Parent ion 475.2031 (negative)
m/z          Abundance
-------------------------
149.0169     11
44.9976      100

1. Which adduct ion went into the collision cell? [M+HCOO]-
2. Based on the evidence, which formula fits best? C22H30N4O3S
3. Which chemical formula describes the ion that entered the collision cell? C23H31N4O5S-
4. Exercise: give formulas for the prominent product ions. 44.9976 CHO2-
5. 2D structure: CCOC(=O)C1CCC(CNC(=O)N2CCCn3nc(-c4cccs4)cc3C2)CC1
6. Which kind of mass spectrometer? Orbitrap ID-X
7. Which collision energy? NCE 60
